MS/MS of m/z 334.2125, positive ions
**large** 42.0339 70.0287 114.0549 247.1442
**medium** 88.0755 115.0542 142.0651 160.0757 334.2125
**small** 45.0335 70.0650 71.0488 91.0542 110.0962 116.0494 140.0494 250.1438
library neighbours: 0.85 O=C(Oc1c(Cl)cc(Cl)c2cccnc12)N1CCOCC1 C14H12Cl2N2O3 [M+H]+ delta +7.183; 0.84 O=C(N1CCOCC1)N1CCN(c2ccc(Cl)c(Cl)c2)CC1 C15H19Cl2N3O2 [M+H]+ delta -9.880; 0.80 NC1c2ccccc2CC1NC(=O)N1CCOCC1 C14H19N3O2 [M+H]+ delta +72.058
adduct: [M+H]+
neutral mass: 333.2052
formula: C18H27N3O3
precursor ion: C18H28N3O3+
neutral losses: C4H9NO (morpholine) to 247.1442
smiles: Cc1cccc(C(CNC(=O)N2CCOCC2)N2CCOCC2)c1
instrument: Orbitrap ID-X, MSn scans merged into one pseudo-MS2
collision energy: NCE 20/30/40/60 merged
